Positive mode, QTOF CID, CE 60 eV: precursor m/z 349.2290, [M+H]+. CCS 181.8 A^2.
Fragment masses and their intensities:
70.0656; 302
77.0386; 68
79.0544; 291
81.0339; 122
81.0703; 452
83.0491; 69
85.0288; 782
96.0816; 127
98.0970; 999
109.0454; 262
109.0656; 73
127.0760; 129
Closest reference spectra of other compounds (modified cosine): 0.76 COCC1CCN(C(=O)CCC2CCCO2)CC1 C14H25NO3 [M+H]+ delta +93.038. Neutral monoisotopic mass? 348.2213. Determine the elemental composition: C20H29FN2O2. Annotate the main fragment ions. 127.0760 C7H11O2+; 109.0454 C7H6F+; 98.0970 C6H12N+; 96.0816 C6H10N+; 85.0288 C4H5O2+; 81.0703 C6H9+; 79.0544 C6H7+; 70.0656 C4H8N+. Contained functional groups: amide, tertiary amine, benzene ring, piperidine, aryl fluoride. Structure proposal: CN1CCC(N(Cc2ccccc2F)C(=O)CCC2CCCO2)CC1.
